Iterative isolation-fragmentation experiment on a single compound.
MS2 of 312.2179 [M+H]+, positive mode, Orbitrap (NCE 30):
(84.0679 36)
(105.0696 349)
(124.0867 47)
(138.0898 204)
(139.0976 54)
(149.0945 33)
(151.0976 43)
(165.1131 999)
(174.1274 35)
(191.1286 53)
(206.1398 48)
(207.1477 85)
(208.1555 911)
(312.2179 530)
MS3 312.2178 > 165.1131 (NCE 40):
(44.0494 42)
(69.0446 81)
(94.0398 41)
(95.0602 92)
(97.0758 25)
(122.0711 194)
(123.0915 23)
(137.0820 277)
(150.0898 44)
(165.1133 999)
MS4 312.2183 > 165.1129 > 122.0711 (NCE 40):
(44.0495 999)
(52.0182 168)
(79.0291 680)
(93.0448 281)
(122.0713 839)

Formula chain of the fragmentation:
C18H26N5+ -(C10H13N)-> C8H13N4+ -(C2H5N)-> C6H8N3+
- Based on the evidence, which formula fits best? C18H25N5
- Identify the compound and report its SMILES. CC(c1ccccc1)N1CCN(c2ccc(N(C)C)nn2)CC1
